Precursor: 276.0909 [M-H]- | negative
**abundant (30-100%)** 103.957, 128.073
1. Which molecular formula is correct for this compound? C11H19NO5S
2. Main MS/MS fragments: 128.073 C6H10NO2-, 103.957 C2O3S-
3. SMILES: N1(C(=O)CS(=O)(=O)C(C)C)CCCC(C(=O)O)C1
4. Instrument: Bruker timsTOF Pro 2
5. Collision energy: 60 eV
6. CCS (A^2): 161.6
